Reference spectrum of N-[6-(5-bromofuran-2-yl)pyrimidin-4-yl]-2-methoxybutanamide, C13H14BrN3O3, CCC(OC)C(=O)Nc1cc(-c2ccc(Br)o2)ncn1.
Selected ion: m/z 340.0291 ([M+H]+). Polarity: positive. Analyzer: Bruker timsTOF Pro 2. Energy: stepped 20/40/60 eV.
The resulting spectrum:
m/z | Rel. Int. | Ion
73.066 | 0.04 | C4H9O+
105.045 | 0.05 | 
106.053 | 0.06 | 
132.056 | 0.04 | C7H6N3+
133.064 | 0.37 | 
161.059 | 0.04 | 
167.945 | 0.04 | 
171.940 | 0.03 | 
195.940 | 0.03 | 
211.983 | 0.04 | C7H7BrN3+
212.967 | 0.07 | 
239.977 | 1.00 | C8H7BrN3O+
265.957 | 0.05 | C9H5BrN3O2+
280.008 | 0.11 | C11H11BrN3O+
308.004 | 0.04 | C12H11BrN3O2+
340.030 | 0.41 | C13H15BrN3O3+
CCS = 172.9
